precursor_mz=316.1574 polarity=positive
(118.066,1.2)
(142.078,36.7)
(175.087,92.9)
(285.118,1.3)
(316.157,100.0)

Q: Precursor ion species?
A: [M+H]+
Q: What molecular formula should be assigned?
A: C16H18FN5O
Q: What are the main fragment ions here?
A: 175.087 C10H11N2O+; 142.078 C6H9FN3+
Q: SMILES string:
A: CCc1ncnc(NC2CC(=O)N(C)C2c2cccnc2)c1F
Q: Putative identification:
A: (4R,5S)-4-[(6-ethyl-5-fluoropyrimidin-4-yl)amino]-1-methyl-5-(pyridin-3-yl)pyrrolidin-2-one
Q: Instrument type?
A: Bruker timsTOF Pro 2
Q: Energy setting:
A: 20 eV
Q: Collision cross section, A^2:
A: 178.7
